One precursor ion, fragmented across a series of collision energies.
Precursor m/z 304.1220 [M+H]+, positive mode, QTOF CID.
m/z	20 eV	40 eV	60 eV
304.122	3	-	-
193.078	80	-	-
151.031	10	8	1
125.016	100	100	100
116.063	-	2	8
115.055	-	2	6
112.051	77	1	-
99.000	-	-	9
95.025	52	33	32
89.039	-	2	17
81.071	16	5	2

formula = C16H18ClN3O
smiles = O=C(NC(c1cccc(Cl)c1)C1CCCC1)c1cc[nH]n1
